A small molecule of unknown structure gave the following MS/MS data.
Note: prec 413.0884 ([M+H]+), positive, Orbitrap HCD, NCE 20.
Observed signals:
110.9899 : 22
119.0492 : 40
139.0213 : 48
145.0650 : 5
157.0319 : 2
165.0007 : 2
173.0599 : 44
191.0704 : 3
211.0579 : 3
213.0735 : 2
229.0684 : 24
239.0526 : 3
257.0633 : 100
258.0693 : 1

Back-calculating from [M+H]+, 413.0884 - 1.0073 yields a neutral mass of 412.0811 Da.
For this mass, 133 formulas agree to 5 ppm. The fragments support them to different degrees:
C11H17FN6O8S -0.3 ppm, 100%
C19H21FO5S2 -0.8 ppm, 100%
C15H12N10O3S -0.8 ppm, 100%
C22H20O4S2 +2.0 ppm, 100%
Coverage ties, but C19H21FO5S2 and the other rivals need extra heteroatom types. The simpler C22H20O4S2 is right (+2.0 ppm; RDBE 13).
Key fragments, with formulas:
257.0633 C15H13O2S+, loss of C7H8O2S
229.0684 C14H13OS+, loss of C8H8O3S
173.0599 C11H9O2+, loss of C11H12O2S2
139.0213 C7H7OS+, loss of C15H14O3S
119.0492 C8H7O+, loss of C14H14O3S2
Substructures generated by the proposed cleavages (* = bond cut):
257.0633 *C(CC(=O)c1ccsc1)C(=O)c1ccc(C)cc1
173.0599 *C(=O)CC(*)C(=O)c1ccc(C)cc1
139.0213 *C(*)CC(=O)c1ccsc1
119.0492 *C(=O)c1ccc(C)cc1
The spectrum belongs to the C22H20O4S2 compound Cc1ccc(C(=O)C(CC(=O)c2ccsc2)S(=O)(=O)c2ccc(C)cc2)cc1.
